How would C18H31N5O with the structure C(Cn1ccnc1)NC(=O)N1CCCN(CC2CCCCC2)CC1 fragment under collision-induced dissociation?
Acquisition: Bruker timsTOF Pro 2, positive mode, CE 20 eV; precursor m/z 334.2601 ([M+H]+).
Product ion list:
High: [197.201 266.223 334.261]
Mid: [138.066]
